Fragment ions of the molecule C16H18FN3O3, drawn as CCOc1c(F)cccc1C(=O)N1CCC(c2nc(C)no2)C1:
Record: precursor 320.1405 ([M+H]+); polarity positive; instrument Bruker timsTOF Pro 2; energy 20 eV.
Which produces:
dominant [>30%]: m/z 167.0511 [C9H8FO2+]
intermediate [5-30%]: m/z 139.0201 [C7H4FO2+]	139.0566 [C8H8FO+]	320.1415 [C16H19FN3O3+]
minor [<5%]: m/z 149.0406 [C9H6FO+]
CCS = 169.3
